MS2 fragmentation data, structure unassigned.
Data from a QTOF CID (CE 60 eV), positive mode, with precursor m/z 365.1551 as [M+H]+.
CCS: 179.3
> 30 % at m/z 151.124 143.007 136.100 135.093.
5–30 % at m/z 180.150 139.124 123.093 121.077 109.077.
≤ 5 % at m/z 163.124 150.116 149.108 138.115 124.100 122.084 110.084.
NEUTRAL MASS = 364.1466
PRECURSOR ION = C18H23ClFN4O+
FRAGMENTS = 143.007 C7H5ClF+; 139.124 C8H15N2+; 124.100 C7H12N2+; 110.084 C6H10N2+
FORMULA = C18H22ClFN4O
RDBE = 9
GROUPS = urea, benzene ring, imidazole, aryl fluoride, aryl chloride
SMILES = CC(C)c1nc2c(n1C)CCN(C(=O)NCc1ccc(F)c(Cl)c1)C2
